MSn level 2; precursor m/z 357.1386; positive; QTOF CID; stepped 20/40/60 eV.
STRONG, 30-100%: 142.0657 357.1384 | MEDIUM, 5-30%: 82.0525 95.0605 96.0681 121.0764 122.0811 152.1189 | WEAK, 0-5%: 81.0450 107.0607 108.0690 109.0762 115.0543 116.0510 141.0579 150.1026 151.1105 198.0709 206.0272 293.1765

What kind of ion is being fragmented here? [M+H]+. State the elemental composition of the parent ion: C18H21N4O2S+. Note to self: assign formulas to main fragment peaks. 152.1189 C8H14N3+, 142.0657 C10H8N+, 121.0764 C7H9N2+. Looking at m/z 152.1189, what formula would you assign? C8H14N3+. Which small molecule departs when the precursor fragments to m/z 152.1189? C10H7NO2S. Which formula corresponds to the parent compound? C18H20N4O2S. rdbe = 11. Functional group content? sulfonamide, benzene ring, pyridine, imidazole. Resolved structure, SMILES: O=S(=O)(Cc1cccc2cccnc12)NCC1CCc2nccn2C1.
